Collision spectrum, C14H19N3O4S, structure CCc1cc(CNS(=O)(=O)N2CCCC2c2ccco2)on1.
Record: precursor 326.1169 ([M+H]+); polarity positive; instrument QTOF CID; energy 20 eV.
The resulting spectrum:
strong (>30%): 121.0651 [C8H9O+]
medium (5-30%): 93.0705 [C7H9+] 103.0547 [C8H7+] 107.0498 [C7H7O+] 109.0651 [C7H9O+] 127.0868 [C6H11N2O+] 136.0761 [C8H10NO+] 200.0381 [C8H10NO3S+] 218.0601 [C7H12N3O3S+] 258.0911 [C10H16N3O3S+]
weak (<5%): 77.0392 [C6H5+] 79.0548 [C6H7+] 91.0549 [C7H7+] 125.0716 [C6H9N2O+] 189.0336 326.1169 [C14H20N3O4S+]
